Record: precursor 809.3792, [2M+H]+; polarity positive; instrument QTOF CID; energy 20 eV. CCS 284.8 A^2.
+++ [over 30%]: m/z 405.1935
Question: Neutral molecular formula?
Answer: C23H24N4O3
Question: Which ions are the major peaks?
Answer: 405.1935 C23H25N4O3+
